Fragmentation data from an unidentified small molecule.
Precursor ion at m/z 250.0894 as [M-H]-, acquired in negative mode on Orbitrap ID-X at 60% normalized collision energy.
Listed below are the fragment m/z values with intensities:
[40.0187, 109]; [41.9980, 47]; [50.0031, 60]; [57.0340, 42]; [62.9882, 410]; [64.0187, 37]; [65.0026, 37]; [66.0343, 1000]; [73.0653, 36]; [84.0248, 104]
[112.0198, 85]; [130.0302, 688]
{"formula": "C10H15F2NO4", "smiles": "CC(C)(C)OC(=O)N1CC(C(=O)O)(C(F)F)C1"}
